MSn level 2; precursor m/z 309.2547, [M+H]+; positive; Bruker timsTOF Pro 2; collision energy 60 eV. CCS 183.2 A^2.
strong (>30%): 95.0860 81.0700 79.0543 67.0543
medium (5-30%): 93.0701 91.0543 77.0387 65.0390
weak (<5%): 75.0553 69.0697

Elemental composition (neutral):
C18H32N2O2
SMILES:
CN(C(=O)NC1CCCC(C2CC2)C1)C1CCC(CO)CC1
Chemical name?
1-(3-cyclopropylcyclohexyl)-3-[4-(hydroxymethyl)cyclohexyl]-3-methylurea
